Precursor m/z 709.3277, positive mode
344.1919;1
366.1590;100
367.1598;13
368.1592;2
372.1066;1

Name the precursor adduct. [2M+Na]+. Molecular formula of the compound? C19H22FN3O2. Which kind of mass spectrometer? Bruker timsTOF Pro 2. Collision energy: 20 eV. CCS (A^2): 262.9.
